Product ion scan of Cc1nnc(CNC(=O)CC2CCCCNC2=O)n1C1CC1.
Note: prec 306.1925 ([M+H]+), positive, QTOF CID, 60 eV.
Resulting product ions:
68.049  2
78.035  5
79.054  4
81.070  17
82.065  17
83.086  14
84.056  20
84.081  9
96.056  5
96.081  8
98.097  29
108.081  4
111.066  6
124.088  36
126.092  100
136.087  62
153.102  2
153.114  5
154.087  38
CCS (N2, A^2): 171.4
